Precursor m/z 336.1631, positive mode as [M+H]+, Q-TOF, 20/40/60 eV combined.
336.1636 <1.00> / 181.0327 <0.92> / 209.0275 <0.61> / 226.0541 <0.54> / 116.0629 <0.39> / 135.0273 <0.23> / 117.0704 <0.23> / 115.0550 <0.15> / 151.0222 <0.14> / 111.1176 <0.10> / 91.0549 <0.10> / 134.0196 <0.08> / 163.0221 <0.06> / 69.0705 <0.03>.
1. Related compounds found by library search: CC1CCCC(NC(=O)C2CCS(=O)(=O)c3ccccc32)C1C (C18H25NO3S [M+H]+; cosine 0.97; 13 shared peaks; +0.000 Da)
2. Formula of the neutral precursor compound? C18H25NO3S
3. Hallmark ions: 91.0549 = benzyl/tropylium
4. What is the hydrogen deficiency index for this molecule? 7
5. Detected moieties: amide, sulfone, benzene ring
6. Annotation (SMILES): CC1CCCC(C)C1NC(=O)C1CCS(=O)(=O)c2ccccc21
